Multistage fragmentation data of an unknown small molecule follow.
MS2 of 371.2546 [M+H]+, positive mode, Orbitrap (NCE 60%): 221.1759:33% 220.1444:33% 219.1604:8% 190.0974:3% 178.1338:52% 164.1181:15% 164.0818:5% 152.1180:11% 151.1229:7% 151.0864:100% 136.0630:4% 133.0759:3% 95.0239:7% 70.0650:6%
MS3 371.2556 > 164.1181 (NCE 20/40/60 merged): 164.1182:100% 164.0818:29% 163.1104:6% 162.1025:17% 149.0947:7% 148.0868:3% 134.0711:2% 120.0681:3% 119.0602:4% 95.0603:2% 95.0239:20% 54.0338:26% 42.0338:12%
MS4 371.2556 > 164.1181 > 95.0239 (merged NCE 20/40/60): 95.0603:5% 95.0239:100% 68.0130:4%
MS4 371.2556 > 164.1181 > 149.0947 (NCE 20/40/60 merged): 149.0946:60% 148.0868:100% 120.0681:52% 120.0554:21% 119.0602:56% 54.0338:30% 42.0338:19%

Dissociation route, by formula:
C20H31N6O+ -(C11H17N3O)-> C9H14N3+ -(CH3)-> C8H11N3+
1. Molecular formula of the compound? C20H30N6O
2. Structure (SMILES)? C(C)(C)c1nc(C)cc(N2CCN(C(=O)c3cn[nH]c3C(C)(C)C)CC2)n1
3. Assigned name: 4-[4-(3-tert-butyl-1H-pyrazole-4-carbonyl)piperazin-1-yl]-6-methyl-2-(propan-2-yl)pyrimidine
